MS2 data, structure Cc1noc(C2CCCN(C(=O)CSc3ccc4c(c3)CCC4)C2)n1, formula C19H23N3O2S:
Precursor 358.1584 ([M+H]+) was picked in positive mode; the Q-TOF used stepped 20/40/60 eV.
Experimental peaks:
358.159(100) [C19H24N3O2S+]
340.148(4) [C19H22N3OS+]
168.114(72) [C8H14N3O+]
163.058(23) [C10H11S+]
161.044(4)
148.035(11) [C9H8S+]
147.025(5) [C9H7S+]
139.087(26) [C7H11N2O+]
135.028(4) [C8H7S+]
130.079(3)
116.063(35) [C9H8+]
115.055(7) [C9H7+]
111.055(6) [C5H7N2O+]
84.081(3) [C5H10N+]
Ion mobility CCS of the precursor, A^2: 272.7
